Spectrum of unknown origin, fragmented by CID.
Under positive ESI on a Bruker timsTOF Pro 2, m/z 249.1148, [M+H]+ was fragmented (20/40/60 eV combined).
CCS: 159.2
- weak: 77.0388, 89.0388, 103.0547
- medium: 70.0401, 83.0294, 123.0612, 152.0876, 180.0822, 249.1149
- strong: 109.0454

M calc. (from [M+H]+): 249.1148 - 1.0073 = 248.1075 Da
At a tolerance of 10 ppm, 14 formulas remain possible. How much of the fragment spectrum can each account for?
C12H13FN4O +0.7 ppm, 100%
C9H14F2N4O2 -3.9 ppm, 97%
C10H18FN2O2P -5.9 ppm, 88%
Tie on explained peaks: C12H13FN4O vs C9H14F2N4O2. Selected C12H13FN4O at +0.7 ppm, RDBE 8.
Interpreting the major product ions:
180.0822 C10H11FNO+, loss of C2H3N3
152.0876 C9H11FN+, loss of C3H3N3O
109.0454 C7H6F+, loss of C5H8N4O; fluorobenzyl
70.0401 C2H4N3+, loss of C10H10FNO
Substructures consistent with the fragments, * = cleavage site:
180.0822 *C(C)C(=O)NCc1ccccc1F
109.0454 *Cc1ccccc1F
70.0401 *n1cncn1
Compound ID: N-[(2-fluorophenyl)methyl]-2-(1H-1,2,4-triazol-1-yl)propanamide; molecular formula C12H13FN4O; SMILES CC(C(=O)NCc1ccccc1F)n1cncn1
